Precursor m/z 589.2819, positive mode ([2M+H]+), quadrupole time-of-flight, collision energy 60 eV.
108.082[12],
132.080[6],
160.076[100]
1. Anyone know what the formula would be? C18H18N2O2
2. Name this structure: N,1-dimethyl-2-oxo-N-phenyl-1,2,3,4-tetrahydroquinoline-4-carboxamide
3. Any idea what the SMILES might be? CN(C(=O)C1CC(=O)N(C)c2ccccc21)c1ccccc1
